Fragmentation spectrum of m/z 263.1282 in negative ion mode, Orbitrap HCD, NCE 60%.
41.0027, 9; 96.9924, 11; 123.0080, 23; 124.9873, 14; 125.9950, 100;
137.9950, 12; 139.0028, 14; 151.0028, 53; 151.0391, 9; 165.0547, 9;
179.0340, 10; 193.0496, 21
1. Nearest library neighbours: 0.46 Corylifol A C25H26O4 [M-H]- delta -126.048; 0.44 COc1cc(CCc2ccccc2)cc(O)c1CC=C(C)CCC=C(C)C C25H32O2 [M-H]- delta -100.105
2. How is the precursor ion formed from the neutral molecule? [M-H]-
3. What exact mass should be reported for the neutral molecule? 264.1362
4. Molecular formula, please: C15H20O4
5. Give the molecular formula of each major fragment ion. 151.0028 C7H3O4-; 125.9950 C5H2O4-; 123.0080 C6H3O3-
6. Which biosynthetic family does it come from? Terpenoids; Meroterpenoids; Polyprenylated cyclic polyketides (Hop meroterpenoids)
7. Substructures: ketone, prenyl
8. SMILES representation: CC(C)=CCC1(CC=C(C)C)C(=O)C(O)=C(O)C1=O
9. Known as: hulupinic acid
10. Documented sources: Humulus lupulus
